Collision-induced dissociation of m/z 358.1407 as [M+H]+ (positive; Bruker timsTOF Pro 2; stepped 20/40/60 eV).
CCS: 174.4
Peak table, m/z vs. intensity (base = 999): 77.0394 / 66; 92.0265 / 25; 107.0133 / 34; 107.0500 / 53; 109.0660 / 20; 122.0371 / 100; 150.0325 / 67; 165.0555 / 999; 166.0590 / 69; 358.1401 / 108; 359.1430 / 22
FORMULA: C18H19N3O5
SMILES: COc1ccc(OC)c(C(=O)N2CC3CC2C3c2ocnc2C(N)=O)c1
